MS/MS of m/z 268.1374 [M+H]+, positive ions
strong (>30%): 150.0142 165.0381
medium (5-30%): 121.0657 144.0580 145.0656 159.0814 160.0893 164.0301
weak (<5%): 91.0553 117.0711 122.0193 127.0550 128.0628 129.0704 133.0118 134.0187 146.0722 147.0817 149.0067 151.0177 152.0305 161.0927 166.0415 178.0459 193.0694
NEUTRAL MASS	267.1293
CANDIDATE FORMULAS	C12H15F2N5 (+2.1 ppm), C14H21NO2S (+3.1 ppm), C11H20ClF2N3 (-4.7 ppm), C11H19F2NO4 (+7.1 ppm), C7H18FN7OS (+8.9 ppm); 11 CHNOPSFCl formulas within 10 ppm
FORMULA	C14H21NO2S
PRECURSOR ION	C14H22NO2S+
FRAGMENTS	165.0381 C9H9OS+, 164.0301 C9H8OS+, 160.0893 C11H12O+, 159.0814 C11H11O+, 150.0142 C8H6OS+, 145.0656 C10H9O+, 144.0580 C10H8O+, 121.0657 C8H9O+
RDBE	5
SMILES	COc1ccc2c(c1)C(NCC(C)O)CCCS2
INSTRUMENT	Bruker timsTOF Pro 2
COLLISION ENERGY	40 eV
CCS	162.6
